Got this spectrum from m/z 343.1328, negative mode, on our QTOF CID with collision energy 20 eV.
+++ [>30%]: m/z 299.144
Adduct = [M-H]-
Neutral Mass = 344.1406
Formula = C15H24N2O5S
Smiles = o1c(C)c(C(=O)O)c(S(=O)(=O)N(C)CC2CCN(C)CC2)c1C
